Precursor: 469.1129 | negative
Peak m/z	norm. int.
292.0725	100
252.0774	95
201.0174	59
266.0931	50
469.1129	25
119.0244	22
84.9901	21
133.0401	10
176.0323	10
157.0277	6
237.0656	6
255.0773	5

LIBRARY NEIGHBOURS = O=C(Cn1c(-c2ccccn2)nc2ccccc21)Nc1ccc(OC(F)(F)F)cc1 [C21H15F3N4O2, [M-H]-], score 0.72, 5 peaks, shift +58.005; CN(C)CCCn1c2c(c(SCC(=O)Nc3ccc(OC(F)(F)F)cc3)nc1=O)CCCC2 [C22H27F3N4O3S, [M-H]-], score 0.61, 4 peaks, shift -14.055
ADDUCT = [M-H]-
NEUTRAL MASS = 470.1202
FORMULA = C23H17F3N4O4
SMILES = O=C(Cn1c(=O)n(Cc2ccccc2)c(=O)c2ncccc21)Nc1ccc(OC(F)(F)F)cc1
NAME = 2-{3-benzyl-2,4-dioxo-1H,2H,3H,4H-pyrido[3,2-d]pyrimidin-1-yl}-N-[4-(trifluoromethoxy)phenyl]acetamide
INSTRUMENT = Orbitrap ID-X
COLLISION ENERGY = stepped or merged NCE 20/30/60
